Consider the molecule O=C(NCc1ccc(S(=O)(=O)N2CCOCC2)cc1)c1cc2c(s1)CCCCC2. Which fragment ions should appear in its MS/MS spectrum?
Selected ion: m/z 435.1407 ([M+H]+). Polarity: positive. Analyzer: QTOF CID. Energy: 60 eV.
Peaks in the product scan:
181.0504 -> I=5; 179.0531 -> I=92; 178.0686 -> I=3; 176.1076 -> I=100; 132.0810 -> I=12
117.0580 -> I=3; 105.0701 -> I=6; 97.0107 -> I=5; 91.0540 -> I=9; 90.0459 -> I=3
89.0384 -> I=5; 86.0599 -> I=4
